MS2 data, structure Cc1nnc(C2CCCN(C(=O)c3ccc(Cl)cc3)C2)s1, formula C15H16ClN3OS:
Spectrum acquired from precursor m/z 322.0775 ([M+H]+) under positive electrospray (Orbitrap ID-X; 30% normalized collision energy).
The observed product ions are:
167.064	999
138.995	815
322.078	266
222.068	126
